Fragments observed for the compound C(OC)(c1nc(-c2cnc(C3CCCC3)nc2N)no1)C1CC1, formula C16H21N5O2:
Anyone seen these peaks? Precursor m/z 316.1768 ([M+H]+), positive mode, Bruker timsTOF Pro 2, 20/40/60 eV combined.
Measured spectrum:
over 30%:
189.114 [C10H13N4+]; 316.178 [C16H22N5O2+]
5 to 30%:
85.065 [C5H9O+]; 147.067
up to 5%:
94.041 [C4H4N3+]; 134.061; 232.120 [C11H14N5O+]; 256.156 [C14H18N5+]
Collision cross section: 183.3
